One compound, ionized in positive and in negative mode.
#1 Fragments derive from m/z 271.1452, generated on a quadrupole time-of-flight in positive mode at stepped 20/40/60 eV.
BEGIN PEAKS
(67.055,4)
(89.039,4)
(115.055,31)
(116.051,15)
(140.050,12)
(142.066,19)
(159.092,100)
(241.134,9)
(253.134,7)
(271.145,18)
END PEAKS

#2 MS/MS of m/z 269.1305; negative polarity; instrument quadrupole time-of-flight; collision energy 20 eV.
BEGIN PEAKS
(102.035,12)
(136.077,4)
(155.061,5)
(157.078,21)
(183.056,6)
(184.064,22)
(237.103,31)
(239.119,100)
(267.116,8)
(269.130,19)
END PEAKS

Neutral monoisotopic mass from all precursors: 270.1379 from 271.1452 as [M+H]+; 270.1378 from 269.1305 as [M-H]-.
FORMULA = C16H18N2O2
FRAGMENTS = from the [M-H]- precursor, 239.119 C15H15N2O-; 237.103 C15H13N2O-; 184.064 C11H8N2O-; 157.078 C10H9N2-; 102.035 C7H4N-
SMILES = N#Cc1cccc(C2(NC(=O)CCC3CCO3)CC2)c1
